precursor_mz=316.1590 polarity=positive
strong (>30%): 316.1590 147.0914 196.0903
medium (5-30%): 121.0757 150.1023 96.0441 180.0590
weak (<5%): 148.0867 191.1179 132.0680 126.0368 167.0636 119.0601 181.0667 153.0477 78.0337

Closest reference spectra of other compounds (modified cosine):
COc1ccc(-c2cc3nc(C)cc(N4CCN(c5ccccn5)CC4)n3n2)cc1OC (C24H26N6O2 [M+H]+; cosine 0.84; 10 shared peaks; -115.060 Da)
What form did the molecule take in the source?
[M+H]+
So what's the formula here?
C16H21N5S
Q: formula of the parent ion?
C16H22N5S+
Which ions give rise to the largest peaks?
196.0903 C9H14N3S+, 147.0914 C9H11N2+, 121.0757 C7H9N2+
SMILES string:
CSc1nc(C)c(C)c(N2CCN(c3ccccn3)CC2)n1
Which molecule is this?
4,5-dimethyl-2-(methylsulfanyl)-6-[4-(pyridin-2-yl)piperazin-1-yl]pyrimidine
Instrument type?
Orbitrap ID-X
Energy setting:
stepped or merged NCE 20/45/60
